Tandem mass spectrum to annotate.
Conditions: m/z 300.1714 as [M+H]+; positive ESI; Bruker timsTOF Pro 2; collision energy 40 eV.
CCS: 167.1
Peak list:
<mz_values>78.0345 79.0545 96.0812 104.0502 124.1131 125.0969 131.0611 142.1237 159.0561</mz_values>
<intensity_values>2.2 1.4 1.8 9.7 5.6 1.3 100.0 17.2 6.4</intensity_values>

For [M+H]+ the neutral molecule weighs 300.1714 - 1.0073 = 299.1641.
How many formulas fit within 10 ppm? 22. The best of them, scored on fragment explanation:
C10H21N9S +0.2 ppm, 83%
C17H21N3O2 +2.5 ppm, 100%
C10H18FN9O +7.7 ppm, 96%
The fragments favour C17H21N3O2 (+2.5 ppm; RDBE 9).
Formulas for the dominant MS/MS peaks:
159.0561 C9H7N2O+, loss of C8H15NO
142.1237 C8H16NO+, loss of C9H6N2O
131.0611 C8H7N2+, loss of C9H15NO2
124.1131 C8H14N+, loss of C9H8N2O2
104.0502 C7H6N+, loss of C10H16N2O2
Substructures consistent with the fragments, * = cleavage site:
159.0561 *C(=O)Cc1cnn2ccccc12
142.1237 *N1CCCC1C1CCCO1
131.0611 *Cc1cnn2ccccc12
It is 1-[2-(oxolan-2-yl)pyrrolidin-1-yl]-2-{pyrazolo[1,5-a]pyridin-3-yl}ethan-1-one, C17H21N3O2; SMILES string C1(C2CCCO2)CCCN1C(=O)Cc1cnn2ccccc12.
